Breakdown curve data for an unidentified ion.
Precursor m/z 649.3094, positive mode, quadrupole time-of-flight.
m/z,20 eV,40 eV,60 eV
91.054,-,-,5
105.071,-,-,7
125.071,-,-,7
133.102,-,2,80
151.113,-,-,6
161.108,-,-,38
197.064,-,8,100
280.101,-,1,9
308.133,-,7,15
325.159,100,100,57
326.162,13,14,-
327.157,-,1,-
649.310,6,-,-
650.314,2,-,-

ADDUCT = [2M+H]+
FORMULA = C16H24N2O3S
SMILES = CC(C)(C)c1ccc(S(=O)(=O)NC2CCNC(=O)CC2)cc1
